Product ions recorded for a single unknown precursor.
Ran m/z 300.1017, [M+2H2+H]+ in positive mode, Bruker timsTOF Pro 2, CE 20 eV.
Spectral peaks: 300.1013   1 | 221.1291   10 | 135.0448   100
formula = C12H13N3O4S
smiles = Cc1cc(NS(=O)(=O)c2cnn(C)c2)ccc1C(=O)O
